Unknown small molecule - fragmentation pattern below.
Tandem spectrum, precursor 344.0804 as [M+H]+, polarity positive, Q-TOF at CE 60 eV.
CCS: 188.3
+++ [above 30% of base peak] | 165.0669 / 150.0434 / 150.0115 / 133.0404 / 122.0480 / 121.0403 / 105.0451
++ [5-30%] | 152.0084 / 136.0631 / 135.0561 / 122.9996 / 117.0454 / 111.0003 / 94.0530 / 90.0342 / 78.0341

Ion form [M+H]+; neutral M computed as 344.0804 - 1.0073 = 343.0731.
Mass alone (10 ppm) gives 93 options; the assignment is C17H14ClN3O3, error +2.2 ppm, RDBE 12.
Product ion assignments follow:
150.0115 C8H5ClN+, loss of C9H10N2O3
133.0404 C7H5N2O+, loss of C10H10ClNO2
121.0403 C6H5N2O+, loss of C11H10ClNO2
105.0451 C6H5N2+, loss of C11H10ClNO3
78.0341 C5H4N+, loss of C12H11ClN2O3
Assign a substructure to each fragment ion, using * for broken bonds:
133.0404 *C(=O)Nc1ccc(*)nc1C
105.0451 *Nc1ccc(*)nc1C
Compound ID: 3-(3-chlorophenyl)-N-(6-methoxy-2-methylpyridin-3-yl)-1,2-oxazole-5-carboxamide; molecular formula C17H14ClN3O3; SMILES COc1ccc(NC(=O)c2cc(-c3cccc(Cl)c3)no2)c(C)n1
